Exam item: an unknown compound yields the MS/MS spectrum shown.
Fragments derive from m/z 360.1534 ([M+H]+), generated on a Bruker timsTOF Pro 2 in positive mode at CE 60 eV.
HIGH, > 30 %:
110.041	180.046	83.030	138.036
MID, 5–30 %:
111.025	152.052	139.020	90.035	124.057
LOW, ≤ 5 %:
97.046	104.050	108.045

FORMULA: C16H20F3N3O3
SMILES: CC(=O)Nc1ccc(F)c(C(=O)N2CCN(CC(F)(F)CO)CC2)c1
